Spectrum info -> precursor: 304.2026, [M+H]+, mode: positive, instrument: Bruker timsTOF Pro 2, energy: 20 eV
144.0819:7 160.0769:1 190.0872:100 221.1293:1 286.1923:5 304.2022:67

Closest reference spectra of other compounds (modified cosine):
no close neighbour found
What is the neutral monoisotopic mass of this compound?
303.1947
Which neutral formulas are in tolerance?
C17H25N3O2 (+2.1 ppm), C10H22FN9O (+7.2 ppm), C12H23F2N7 (-9.8 ppm); 10 CHNOPSFCl formulas within 10 ppm
Based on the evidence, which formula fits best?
C17H25N3O2
State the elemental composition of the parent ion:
C17H26N3O2+
Peak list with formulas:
286.1923 C17H24N3O+; 190.0872 C11H12NO2+; 144.0819 C10H10N+
Rings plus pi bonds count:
7
2D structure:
CNC1CCCN(C(=O)c2ccccc2N2CCOCC2)C1
